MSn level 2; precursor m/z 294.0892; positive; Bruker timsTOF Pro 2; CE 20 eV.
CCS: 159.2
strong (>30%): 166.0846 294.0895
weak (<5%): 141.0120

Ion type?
[M+H]+
Formula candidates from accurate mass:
C11H14F3N3OS (+3.3 ppm), C9H17ClN5O2P (+3.7 ppm), C7H14F3N3O6 (-5.3 ppm), C12H15F3NO2P (+9.1 ppm); 43 CHNOPSFCl formulas within 10 ppm
Suggest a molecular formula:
C11H14F3N3OS
Annotate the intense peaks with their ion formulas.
166.0846 C7H11F3N+
Structure, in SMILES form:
FC(F)(F)C1CCCN(CC(=O)Nc2nccs2)C1
